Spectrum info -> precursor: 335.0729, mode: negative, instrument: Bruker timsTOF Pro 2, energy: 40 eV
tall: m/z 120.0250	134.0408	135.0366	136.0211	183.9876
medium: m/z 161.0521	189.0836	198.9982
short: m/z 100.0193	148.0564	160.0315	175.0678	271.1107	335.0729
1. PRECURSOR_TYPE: [M-H]-
2. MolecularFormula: C13H13FN6O2S
3. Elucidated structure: C1Cc2nnnn2CCC1NS(=O)(=O)c1ccc(C#N)c(F)c1
4. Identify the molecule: 4-cyano-3-fluoro-N-{5H,6H,7H,8H,9H-[1,2,3,4]tetrazolo[1,5-a]azepin-7-yl}benzene-1-sulfonamide
